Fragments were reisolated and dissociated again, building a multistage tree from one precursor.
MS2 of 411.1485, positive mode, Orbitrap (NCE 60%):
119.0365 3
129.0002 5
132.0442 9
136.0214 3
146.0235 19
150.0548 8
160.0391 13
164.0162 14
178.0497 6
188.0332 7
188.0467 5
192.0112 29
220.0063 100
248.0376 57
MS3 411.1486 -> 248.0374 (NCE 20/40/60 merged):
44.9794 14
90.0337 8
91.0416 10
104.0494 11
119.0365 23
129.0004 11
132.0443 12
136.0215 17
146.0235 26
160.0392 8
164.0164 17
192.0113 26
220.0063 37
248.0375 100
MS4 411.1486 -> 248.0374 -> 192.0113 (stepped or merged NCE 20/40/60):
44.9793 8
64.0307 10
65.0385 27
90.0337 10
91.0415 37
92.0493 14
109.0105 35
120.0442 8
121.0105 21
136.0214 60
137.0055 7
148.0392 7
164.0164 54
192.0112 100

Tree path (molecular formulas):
C21H23N4O3S+ -(C9H13N3)-> C12H10NO3S+ -(C3H4O)-> C9H6NO2S+
Adduct	[M+H]+
Formula	C21H22N4O3S
Name	N-{3-[4-(PYRIDIN-2-YL)PIPERAZINE-1-CARBONYL]PHENYL}-5,6-DIHYDRO-1,4-OXATHIINE-2-CARBOXAMIDE
Smiles	O=C(Nc1cccc(C(=O)N2CCN(c3ccccn3)CC2)c1)C1=CSCCO1
